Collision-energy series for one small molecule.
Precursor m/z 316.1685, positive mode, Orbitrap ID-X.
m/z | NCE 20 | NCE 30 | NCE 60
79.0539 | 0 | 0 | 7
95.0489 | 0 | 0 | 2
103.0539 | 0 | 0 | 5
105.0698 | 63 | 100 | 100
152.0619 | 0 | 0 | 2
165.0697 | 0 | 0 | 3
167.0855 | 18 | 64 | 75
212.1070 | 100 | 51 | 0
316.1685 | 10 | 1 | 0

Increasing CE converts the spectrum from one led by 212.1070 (C14H14NO+) to one led by 105.0698 (C8H9+).
Adduct: [M+H]+
Fragments: 212.1070 C14H14NO+; 167.0855 C13H11+; 105.0698 C8H9+
Formula: C22H21NO
Smiles: CC(NC(=O)Cc1ccc(-c2ccccc2)cc1)c1ccccc1
